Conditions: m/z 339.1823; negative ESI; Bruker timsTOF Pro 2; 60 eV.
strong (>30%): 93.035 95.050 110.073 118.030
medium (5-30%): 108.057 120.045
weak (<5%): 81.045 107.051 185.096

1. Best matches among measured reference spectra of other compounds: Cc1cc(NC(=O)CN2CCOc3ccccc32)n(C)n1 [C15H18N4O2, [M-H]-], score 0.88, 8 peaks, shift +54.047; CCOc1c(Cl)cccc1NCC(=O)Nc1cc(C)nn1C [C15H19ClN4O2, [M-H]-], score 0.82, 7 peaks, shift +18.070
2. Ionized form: [M-H]-
3. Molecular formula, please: C19H24N4O2
4. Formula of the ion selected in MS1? C19H23N4O2-
5. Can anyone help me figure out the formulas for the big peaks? 118.030 C7H4NO-, 110.073 C5H8N3-, 95.050 C6H7O-
6. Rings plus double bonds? 10
7. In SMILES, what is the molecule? Cc1cc(NC(=O)NC2CC3(CCCC3)Oc3ccccc32)n(C)n1
